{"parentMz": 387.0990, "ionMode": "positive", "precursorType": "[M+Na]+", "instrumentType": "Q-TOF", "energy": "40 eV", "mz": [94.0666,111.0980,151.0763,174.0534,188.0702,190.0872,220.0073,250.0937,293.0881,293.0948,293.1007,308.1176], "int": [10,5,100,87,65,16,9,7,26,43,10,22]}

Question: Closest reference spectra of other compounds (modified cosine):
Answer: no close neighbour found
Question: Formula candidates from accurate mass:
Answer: C12H23F3N2O3S2 (-1.2 ppm), C17H20N2O5S (+1.3 ppm), C9H19ClF2N6O5 (+6.7 ppm), C10H20F3N4O5P (-7.0 ppm), C14H21ClF4O4 (+9.1 ppm); 123 CHNOPSFCl formulas within 10 ppm
Question: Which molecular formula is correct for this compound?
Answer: C17H20N2O5S
Question: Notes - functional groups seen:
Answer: amide; methoxy; aniline nitrogen; sulfonamide; benzene ring
Question: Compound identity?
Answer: N-[(3,4-dimethoxyphenyl)methyl]-2-methanesulfonamidobenzamide
Question: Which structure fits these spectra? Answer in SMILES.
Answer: COc1ccc(CNC(=O)c2ccccc2NS(C)(=O)=O)cc1OC
